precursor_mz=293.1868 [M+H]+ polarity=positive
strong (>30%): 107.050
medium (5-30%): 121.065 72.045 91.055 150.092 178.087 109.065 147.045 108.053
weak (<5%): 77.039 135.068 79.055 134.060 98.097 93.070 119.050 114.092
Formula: C16H24N2O3
Smiles: CNC(=O)COc1ccccc1CN(C)C1CCCC1O
Instrument: Bruker timsTOF Pro 2
Collision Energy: 40 eV
Ccs: 165.7
